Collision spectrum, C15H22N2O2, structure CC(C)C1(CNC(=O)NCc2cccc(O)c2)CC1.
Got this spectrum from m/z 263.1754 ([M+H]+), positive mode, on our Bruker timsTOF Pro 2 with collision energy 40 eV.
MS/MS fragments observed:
strong: 107.0496 [C7H7O+] | medium: 72.0807 [C4H10N+], 77.0384 [C6H5+], 114.1280 [C7H16N+] | weak: 69.0700 [C5H9+], 79.0541 [C6H7+], 91.0544 [C7H7+], 97.1030 [C7H13+], 136.0514, 144.0447 [C9H6NO+]
Ion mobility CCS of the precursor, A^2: 162.5
